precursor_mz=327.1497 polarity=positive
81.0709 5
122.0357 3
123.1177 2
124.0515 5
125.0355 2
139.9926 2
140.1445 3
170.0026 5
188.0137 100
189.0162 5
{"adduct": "[M+H]+", "candidate_formulas": "C20H23O2P (-3.5 ppm), C14H22N4O3S (+3.6 ppm), C21H23ClO (-4.0 ppm), C12H24F2N4S2 (+4.2 ppm), C11H18N8O4 (-8.2 ppm); 42 CHNOPSFCl formulas within 10 ppm", "formula": "C14H22N4O3S", "fragments": "170.0026 C5H4N3O2S+; 124.0515 C5H6N3O+; 81.0709 C6H9+", "groups": "amide, sulfonamide, pyrazole", "smiles": "Cn1ncc(C(=O)NC2CC2C2CCCCC2)c1S(N)(=O)=O", "instrument": "Bruker timsTOF Pro 2", "collision_energy": "40 eV", "ccs": "180.8"}
